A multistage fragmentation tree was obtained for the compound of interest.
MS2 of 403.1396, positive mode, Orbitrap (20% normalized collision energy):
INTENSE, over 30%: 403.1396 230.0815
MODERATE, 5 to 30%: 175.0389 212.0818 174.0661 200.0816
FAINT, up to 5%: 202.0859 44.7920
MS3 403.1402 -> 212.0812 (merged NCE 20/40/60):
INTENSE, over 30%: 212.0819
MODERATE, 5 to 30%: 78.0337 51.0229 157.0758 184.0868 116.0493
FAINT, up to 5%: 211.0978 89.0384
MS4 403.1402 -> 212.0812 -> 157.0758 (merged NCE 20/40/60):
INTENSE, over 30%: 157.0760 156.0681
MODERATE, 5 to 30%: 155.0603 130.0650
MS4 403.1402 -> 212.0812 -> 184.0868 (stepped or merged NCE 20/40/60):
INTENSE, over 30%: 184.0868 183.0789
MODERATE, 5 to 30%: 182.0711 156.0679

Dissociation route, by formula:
C22H19N4O4+ -(C10H9NO3)-> C12H10N3O+ -(C2HNO)-> C10H9N2+
C22H19N4O4+ -(C10H9NO3)-> C12H10N3O+ -(CO)-> C11H10N3+
ADDUCT	[M+H]+
FORMULA	C22H18N4O4
SMILES	COc1cccc2cc(C(=O)N3CC(n4nc(-c5ccncc5)ccc4=O)C3)oc12
